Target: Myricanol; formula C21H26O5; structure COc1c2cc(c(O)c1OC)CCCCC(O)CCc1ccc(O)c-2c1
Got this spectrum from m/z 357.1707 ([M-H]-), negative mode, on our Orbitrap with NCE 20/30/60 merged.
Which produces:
357.1684 100.0% / 327.1218 63.1% / 227.1434 53.1% / 342.1449 40.6% / 299.1271 10.7% / 44.9978 8.9% / 255.1378 7.2% / 211.0759 6.5%
